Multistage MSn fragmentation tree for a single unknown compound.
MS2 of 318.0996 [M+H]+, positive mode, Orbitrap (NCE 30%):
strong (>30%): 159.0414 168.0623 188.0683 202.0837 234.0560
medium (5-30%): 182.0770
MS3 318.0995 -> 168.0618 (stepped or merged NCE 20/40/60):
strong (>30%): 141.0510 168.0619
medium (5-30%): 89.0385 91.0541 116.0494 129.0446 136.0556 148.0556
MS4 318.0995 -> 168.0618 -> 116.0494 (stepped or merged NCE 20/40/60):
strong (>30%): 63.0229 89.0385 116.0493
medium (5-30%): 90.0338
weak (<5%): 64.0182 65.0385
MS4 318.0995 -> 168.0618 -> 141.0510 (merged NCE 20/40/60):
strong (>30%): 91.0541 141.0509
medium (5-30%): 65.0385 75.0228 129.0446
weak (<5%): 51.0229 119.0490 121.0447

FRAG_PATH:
C12H15F3N5S+ -(C3H7FN4S)-> C9H8F2N+ -(CH2F2)-> C8H6N+
C12H15F3N5S+ -(C3H7FN4S)-> C9H8F2N+ -(CHN)-> C8H7F2+
{"formula": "C12H14F3N5S", "smiles": "Cn1nnnc1SCCNCc1ccccc1C(F)(F)F"}
